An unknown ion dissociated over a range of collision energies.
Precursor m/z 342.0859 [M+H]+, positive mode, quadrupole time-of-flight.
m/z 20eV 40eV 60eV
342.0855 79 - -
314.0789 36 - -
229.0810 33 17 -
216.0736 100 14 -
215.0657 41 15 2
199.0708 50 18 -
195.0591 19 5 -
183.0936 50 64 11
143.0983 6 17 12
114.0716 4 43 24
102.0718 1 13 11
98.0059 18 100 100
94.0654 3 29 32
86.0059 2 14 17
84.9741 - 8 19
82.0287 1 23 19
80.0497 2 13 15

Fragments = 215.0657 C9H12FN2OS+, 199.0708 C9H12FN2S+, 195.0591 C9H11N2OS+, 143.0983 C7H12FN2+, 114.0716 C6H9FN+, 102.0718 C5H9FN+, 98.0059 C4H4NS+, 94.0654 C6H8N+
Formula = C13H16FN5OS2
Smiles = CN(CC1CC(F)CN1Cc1nccs1)C(=O)c1cnns1
